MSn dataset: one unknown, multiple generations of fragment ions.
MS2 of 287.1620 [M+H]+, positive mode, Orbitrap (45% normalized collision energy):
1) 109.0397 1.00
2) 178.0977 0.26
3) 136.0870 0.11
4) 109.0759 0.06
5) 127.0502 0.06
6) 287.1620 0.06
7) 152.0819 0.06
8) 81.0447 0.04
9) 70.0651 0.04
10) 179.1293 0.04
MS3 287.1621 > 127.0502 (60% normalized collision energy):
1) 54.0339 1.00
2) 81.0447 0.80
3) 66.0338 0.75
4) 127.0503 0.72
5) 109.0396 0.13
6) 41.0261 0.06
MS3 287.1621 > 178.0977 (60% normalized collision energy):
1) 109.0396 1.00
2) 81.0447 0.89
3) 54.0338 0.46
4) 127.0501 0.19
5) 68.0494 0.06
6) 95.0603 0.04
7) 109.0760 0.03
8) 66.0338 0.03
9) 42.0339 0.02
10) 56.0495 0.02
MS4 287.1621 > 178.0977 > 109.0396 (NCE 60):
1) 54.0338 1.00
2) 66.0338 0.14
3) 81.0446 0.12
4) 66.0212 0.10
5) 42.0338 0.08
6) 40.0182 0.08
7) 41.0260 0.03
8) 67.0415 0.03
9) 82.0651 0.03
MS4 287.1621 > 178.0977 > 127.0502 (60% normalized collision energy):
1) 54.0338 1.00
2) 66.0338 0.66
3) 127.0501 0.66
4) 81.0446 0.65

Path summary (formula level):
C14H19N6O+ -(C5H7N3)-> C9H12N3O+ -(C4H7N)-> C5H5N2O+
Molecular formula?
C14H18N6O
Putative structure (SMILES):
C1CN(C(=O)c2cncn2C)CCN1c1ccnc(C)n1
